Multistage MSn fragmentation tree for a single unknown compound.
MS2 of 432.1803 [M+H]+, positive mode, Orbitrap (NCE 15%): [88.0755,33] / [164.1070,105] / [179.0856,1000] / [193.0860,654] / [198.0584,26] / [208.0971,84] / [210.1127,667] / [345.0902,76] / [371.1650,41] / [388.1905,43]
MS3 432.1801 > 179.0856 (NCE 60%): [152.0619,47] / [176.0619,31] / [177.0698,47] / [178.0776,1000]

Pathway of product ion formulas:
C26H26NO5+ -(C12H15NO5)-> C14H11+
Formula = C26H25NO5
Class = Organic acids and derivatives > Carboxylic acids and derivatives
Name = Fmoc-D-2,6-Dimethyltyrosine
Smiles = Cc1cc(O)cc(C)c1CC(NC(=O)OCC1c2ccccc2-c2ccccc21)C(=O)O
